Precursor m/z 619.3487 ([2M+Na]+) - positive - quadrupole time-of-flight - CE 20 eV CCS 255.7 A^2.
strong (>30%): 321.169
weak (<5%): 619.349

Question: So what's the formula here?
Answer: C17H22N4O
Question: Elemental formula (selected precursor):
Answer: C34H44N8NaO2+
Question: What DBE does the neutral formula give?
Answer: 9
